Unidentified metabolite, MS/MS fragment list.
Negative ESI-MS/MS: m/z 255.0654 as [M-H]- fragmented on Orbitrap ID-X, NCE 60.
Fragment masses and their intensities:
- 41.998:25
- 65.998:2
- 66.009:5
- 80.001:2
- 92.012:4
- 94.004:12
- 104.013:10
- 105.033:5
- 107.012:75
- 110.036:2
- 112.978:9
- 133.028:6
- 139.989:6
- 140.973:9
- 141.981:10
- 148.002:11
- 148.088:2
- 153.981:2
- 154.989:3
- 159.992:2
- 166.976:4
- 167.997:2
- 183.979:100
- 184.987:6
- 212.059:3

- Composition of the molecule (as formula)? C10H13ClN4O2
- Notes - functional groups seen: imidazole; pyrimidine; aryl chloride
- Connectivity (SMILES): c1(=O)[nH]c(=O)c2[nH]c(Cl)nc2n1CCCCC
